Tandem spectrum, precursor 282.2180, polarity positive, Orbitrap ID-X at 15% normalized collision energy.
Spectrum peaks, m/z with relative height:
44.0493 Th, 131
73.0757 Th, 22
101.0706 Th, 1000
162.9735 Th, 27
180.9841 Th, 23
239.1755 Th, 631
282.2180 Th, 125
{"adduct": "[M+H]+", "candidate_formulas": "C8H27N9S (-1.0 ppm), C15H27N3O2 (+1.4 ppm), C12H28FN3O3 (-2.7 ppm), C10H28ClN7 (+4.5 ppm)", "formula": "C15H27N3O2", "fragments": "239.1755 C13H23N2O2+, 101.0706 C4H9N2O+, 44.0493 C2H6N+", "rdbe": "4", "groups": "lactam, urea", "smiles": "CCCC1CCCCC1CNC(=O)N1CC(=O)N(C)C1"}
